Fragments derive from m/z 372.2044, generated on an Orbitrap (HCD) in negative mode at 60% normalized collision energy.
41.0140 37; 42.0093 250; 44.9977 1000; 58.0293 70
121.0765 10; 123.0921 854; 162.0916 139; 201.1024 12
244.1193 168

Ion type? [M+HCOO]-. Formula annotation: C18H25N5O. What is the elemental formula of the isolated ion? C19H26N5O3-. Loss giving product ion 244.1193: C7H12O2. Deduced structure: O=C(CCCc1ccccc1)NCc1nnnn1C1CCCCC1.
